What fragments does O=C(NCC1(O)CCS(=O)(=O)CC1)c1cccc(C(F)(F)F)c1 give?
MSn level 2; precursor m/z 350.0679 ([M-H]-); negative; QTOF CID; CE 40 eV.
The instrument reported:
30-100%: 202.0483 [C9H7F3NO-]; 258.0705; 286.1070. 5-30%: 145.0282; 188.0356; 256.0545. 0-5%: 242.0903 [C13H13F3O-].
Ion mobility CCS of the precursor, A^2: 185.3
